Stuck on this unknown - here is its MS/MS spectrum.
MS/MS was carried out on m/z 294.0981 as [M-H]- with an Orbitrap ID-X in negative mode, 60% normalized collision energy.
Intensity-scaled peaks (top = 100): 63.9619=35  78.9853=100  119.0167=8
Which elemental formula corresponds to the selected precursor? C12H18F2NO3S-
Give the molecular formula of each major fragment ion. 119.0167 C4H7O2S-, 78.9853 CH3O2S-, 63.9619 O2S-
Peak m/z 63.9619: O2S-
So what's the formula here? C12H19F2NO3S
Structure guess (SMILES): CS(=O)(=O)C1(CNC(=O)C2CCCC(F)(F)C2)CC1
